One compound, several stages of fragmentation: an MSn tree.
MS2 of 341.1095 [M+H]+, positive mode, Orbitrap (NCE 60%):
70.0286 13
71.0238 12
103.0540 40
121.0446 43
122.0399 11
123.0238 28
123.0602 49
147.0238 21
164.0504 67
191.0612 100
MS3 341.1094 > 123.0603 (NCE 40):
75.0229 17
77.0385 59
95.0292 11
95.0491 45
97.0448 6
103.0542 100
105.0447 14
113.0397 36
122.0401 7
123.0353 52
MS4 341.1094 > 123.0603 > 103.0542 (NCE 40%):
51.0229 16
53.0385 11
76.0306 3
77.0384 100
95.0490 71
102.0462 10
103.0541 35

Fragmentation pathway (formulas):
C19H15F2N2O2+ -(C11H7FN2O2)-> C8H8F+ -(FH)-> C8H7+
Formula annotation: C19H14F2N2O2
Connectivity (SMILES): CC(C(=O)c1ccc(F)cc1)n1cnc(-c2ccc(F)cc2)cc1=O
